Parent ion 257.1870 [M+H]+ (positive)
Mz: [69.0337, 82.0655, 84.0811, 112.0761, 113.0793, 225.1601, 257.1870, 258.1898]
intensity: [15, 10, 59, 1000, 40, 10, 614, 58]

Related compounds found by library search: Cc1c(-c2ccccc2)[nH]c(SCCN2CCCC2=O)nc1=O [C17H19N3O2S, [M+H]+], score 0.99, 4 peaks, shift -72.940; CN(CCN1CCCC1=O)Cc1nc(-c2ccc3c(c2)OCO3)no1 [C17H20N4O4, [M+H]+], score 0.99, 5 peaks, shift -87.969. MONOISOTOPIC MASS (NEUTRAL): 256.1787. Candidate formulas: C13H24N2O3 (+4.0 ppm), C11H21FN6 (-5.7 ppm), C13H24F4 (-6.6 ppm). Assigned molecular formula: C13H24N2O3. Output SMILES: COCC1CC(OC)CN1CCN1CCCC1=O. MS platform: Bruker timsTOF Pro 2. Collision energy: 20/40/60 eV combined. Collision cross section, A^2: 154.6.
